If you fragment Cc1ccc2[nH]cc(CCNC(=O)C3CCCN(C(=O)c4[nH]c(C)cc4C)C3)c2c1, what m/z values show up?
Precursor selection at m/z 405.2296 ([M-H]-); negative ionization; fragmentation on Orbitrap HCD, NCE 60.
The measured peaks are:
| m/z | rel. int. |
|---|---|
| 41.9980 | 53 |
| 94.0655 | 41 |
| 98.0605 | 28 |
| 110.0605 | 19 |
| 119.0607 | 9 |
| 127.0869 | 100 |
| 137.0712 | 55 |
| 284.1755 | 48 |
